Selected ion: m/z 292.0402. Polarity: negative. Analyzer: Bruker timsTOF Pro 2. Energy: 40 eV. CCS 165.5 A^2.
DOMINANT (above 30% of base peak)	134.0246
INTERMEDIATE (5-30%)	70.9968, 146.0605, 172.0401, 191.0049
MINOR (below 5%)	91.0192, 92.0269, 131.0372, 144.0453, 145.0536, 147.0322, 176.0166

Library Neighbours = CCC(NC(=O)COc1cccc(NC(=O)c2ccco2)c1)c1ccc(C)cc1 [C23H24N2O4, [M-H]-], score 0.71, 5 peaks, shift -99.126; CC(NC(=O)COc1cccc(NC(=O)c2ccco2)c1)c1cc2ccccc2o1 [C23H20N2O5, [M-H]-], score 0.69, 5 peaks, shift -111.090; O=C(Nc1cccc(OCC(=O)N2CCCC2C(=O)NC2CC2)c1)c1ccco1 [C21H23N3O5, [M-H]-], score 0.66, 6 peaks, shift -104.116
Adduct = [M-H]-
Candidate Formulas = C12H11N3O4S (+1.5 ppm), C12H9ClFN5O (-1.7 ppm), C6H17Cl2N5O2S (-1.8 ppm), C11H13ClFNO5 (+2.9 ppm), C9H10ClF2N5O2 (-5.6 ppm); 57 CHNOPSFCl formulas within 10 ppm
Formula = C12H11N3O4S
Smiles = Cc1nnsc1C(=O)Nc1cccc(OCC(=O)O)c1
